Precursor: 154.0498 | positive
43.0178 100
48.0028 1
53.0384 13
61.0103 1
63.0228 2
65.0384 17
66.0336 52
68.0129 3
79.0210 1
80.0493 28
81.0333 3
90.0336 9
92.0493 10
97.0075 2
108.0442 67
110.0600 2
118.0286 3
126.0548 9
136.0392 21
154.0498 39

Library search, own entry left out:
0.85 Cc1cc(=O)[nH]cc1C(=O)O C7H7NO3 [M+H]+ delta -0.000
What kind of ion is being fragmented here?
[M+H]+
Molecule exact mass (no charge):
153.0426
Formulas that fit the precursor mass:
C7H7NO3 (-0.5 ppm), C5H9F2NS (+1.0 ppm)
Neutral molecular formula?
C7H7NO3
Which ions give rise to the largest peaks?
136.0392 C7H6NO2+, 108.0442 C6H6NO+, 92.0493 C6H6N+, 80.0493 C5H6N+, 66.0336 C4H4N+
Which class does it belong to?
Organoheterocyclic compounds / Pyridines and derivatives
Assigned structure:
Cc1cc(C(=O)O)cc(=O)[nH]1
Instrument:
Orbitrap ID-X
Energy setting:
NCE 45%
